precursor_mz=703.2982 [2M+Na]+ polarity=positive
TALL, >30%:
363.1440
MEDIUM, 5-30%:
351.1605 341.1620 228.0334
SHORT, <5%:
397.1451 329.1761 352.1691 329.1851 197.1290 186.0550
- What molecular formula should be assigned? C18H20N4O3
- Proposed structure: COc1nc(C(=O)N2CCC3C(C2)NC(=O)N3C)cc2ccccc12
- Which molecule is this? (3aR,7aS)-5-(1-methoxyisoquinoline-3-carbonyl)-1-methyl-octahydro-1H-imidazo[4,5-c]pyridin-2-one
- Instrument: Bruker timsTOF Pro 2
- Collision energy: 20/40/60 eV combined
- Collision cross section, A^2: 256.9
